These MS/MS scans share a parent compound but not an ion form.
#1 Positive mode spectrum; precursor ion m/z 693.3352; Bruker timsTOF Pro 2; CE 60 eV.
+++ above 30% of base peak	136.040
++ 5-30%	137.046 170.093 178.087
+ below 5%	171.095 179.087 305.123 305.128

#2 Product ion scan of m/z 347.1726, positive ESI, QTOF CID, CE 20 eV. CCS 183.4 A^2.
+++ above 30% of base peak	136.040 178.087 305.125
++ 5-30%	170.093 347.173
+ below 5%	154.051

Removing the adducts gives 346.1640 from 693.3352 as [2M+H]+, 346.1653 from 347.1726 as [M+H]+.
1. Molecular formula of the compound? C17H22N4O4
2. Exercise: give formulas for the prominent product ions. from the [M+H]+ precursor, 305.125 C14H17N4O4+; 178.087 C10H12NO2+; 170.093 C7H12N3O2+; 136.040 C7H6NO2+
3. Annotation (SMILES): N1(C(=O)c2ccc(C)nc2OCCC)CCCC2(C1)NC(=O)NC2=O
